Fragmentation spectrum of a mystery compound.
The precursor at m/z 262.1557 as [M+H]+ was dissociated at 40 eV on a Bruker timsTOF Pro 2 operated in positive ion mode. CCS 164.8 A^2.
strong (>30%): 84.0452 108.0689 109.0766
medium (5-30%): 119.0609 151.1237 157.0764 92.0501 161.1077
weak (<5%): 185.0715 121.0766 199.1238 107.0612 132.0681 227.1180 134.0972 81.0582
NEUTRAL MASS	261.1477
PRECURSOR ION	C14H20N3O2+
FRAGMENTS	151.1237 C9H15N2+; 119.0609 C7H7N2+; 109.0766 C6H9N2+; 108.0689 C6H8N2+; 84.0452 C4H6NO+
FORMULA	C14H19N3O2
RDBE	7
GROUPS	amide, lactam, aniline nitrogen, benzene ring
SMILES	CCCNc1ccccc1NC(=O)C1CCC(=O)N1
